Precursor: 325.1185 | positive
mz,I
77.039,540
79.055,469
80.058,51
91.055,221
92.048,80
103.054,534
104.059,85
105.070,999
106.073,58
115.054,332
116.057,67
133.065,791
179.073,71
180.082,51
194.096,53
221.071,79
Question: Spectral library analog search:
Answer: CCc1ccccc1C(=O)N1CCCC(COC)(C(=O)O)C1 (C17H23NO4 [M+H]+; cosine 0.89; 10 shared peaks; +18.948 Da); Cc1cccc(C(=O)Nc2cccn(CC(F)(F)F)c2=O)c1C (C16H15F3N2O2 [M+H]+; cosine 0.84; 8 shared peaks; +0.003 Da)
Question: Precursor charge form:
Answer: [M+H]+
Question: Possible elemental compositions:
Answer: C18H16N2O4 (+0.7 ppm), C19H12N6 (-3.5 ppm), C12H17N6O3P (+3.9 ppm), C17H21ClO4 (-5.0 ppm), C14H12N8O2 (+9.0 ppm); 63 CHNOPSFCl formulas within 10 ppm
Question: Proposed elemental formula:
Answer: C18H16N2O4
Question: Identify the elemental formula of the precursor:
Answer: C18H17N2O4+
Question: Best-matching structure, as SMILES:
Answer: Cn1c(=O)oc2cc(NC(=O)C3OCCc4ccccc43)ccc21
Question: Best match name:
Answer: N-(3-methyl-2-oxo-2,3-dihydro-1,3-benzoxazol-6-yl)-3,4-dihydro-1H-2-benzopyran-1-carboxamide
Question: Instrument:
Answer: Bruker timsTOF Pro 2
Question: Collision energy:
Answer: 60 eV
Question: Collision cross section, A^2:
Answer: 178.0
